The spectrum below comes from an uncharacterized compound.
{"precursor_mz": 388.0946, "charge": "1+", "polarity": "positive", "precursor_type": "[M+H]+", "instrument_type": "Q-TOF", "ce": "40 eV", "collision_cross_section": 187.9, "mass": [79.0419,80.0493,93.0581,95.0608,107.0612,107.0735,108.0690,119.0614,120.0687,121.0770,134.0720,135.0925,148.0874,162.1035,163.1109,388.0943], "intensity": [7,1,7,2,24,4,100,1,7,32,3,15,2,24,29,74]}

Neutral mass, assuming [M+H]+: 388.0946 - 1.0073 = 387.0873 Da.
Elemental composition C16H16F3N3O3S (+2.3 ppm, RDBE 9), picked from 163 formulas within 10 ppm.
Interpretation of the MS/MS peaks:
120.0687 C7H8N2+, loss of C9H9F3NO3S
79.0419 C5H5N+, loss of C11H12F3N2O3S
The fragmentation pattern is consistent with O=S(=O)(c1ccc(OC(F)(F)F)cc1)N1CCN(c2ccncc2)CC1, formula C16H16F3N3O3S.
